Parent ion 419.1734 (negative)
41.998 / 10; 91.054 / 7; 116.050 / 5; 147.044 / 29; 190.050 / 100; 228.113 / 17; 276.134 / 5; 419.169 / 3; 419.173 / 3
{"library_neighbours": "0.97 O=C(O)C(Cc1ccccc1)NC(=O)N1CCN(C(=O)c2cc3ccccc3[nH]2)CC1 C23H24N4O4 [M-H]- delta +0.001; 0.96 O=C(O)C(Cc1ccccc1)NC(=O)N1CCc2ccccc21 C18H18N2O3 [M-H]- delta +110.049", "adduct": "[M-H]-", "formula": "C23H24N4O4", "diagnostic_ions": "41.998 = cyanate", "smiles": "O=C(O)C(Cc1ccccc1)NC(=O)N1CCN(C(=O)c2c[nH]c3ccccc23)CC1", "instrument": "Orbitrap ID-X", "collision_energy": "NCE 20/30/60 merged"}
